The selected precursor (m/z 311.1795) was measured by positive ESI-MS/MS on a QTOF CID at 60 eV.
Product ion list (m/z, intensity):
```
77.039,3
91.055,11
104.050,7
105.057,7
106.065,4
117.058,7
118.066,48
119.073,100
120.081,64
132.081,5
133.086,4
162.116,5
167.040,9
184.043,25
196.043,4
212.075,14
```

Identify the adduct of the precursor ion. [M+H]+. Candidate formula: C16H26N2O2S. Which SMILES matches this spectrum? c1(S(=O)(=O)CC)ccc(N2CCN(CC(C)C)CC2)cc1.
